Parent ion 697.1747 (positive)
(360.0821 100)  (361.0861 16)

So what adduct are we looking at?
[2M+Na]+
Neutral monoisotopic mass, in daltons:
337.0926
Top-ranked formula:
C17H14F3NO3
Instrument:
Bruker timsTOF Pro 2
CE:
40 eV
CCS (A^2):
252.7
